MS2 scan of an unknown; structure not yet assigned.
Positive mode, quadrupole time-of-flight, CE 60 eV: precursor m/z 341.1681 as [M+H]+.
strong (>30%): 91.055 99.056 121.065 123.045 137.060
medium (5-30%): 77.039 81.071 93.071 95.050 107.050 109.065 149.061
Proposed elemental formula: C17H22F2N2O3. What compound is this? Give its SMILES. O=C(NCC1CCCCC1(F)F)N1CCOc2cc(O)ccc2C1.
